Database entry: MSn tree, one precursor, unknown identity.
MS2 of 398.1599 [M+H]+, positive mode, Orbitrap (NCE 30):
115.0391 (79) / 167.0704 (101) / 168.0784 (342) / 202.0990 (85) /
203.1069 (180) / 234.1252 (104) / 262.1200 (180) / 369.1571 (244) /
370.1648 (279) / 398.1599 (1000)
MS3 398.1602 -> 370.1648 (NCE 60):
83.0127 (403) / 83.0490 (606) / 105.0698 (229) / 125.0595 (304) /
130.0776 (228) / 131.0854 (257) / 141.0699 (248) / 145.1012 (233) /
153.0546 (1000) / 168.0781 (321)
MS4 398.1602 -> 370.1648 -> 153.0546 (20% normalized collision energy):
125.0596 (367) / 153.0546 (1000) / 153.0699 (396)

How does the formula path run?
C22H24NO6+ -(CO)-> C21H24NO5+ -(C13H15NO2)-> C8H9O3+
FORMULA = C22H23NO6
CLASS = Nitrobenzenes
SMILES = Cc1c(OC)oc(C2CC(=CC(C)=Cc3ccc([N+](=O)[O-])cc3)CO2)c(C)c1=O
NAME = Aureothin
MAIN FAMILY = Streptomycetaceae
